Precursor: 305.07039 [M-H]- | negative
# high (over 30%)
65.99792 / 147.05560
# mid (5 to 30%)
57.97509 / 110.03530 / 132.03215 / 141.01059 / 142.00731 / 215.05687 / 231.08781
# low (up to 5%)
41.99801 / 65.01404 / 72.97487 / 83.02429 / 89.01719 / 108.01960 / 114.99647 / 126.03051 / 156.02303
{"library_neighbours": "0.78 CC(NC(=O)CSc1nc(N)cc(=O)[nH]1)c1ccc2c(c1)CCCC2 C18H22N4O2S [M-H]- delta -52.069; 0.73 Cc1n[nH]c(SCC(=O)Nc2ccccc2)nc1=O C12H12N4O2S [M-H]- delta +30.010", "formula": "C13H14N4O3S", "precursor_ion": "C13H13N4O3S-", "fragments": "142.00731 C4H4N3OS-, 110.03530 C4H4N3O-, 57.97509 CNS-", "groups": "amide, methoxy, thioether, benzene ring, pyrimidine", "smiles": "Nc1cc(=O)nc(SCC(=O)Nc2cccc(OC)c2)[nH]1", "instrument": "Orbitrap ID-X", "collision_energy": "NCE 60"}
